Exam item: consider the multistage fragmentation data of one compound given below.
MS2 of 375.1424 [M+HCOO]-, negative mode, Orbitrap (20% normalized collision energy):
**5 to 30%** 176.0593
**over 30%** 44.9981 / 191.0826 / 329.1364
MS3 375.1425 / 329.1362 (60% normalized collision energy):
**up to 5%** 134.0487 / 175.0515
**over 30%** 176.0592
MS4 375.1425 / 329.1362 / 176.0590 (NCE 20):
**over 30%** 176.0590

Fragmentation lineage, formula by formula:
C16H19N6O5-, minus CH2O2 gives C15H17N6O3-, minus C6H9N4O gives C9H8N2O2-
- Suggest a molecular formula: C15H18N6O3
- Which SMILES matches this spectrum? COc1cc2c(cc1NC(=O)NCc1cnn(C)n1)NC(=O)CC2
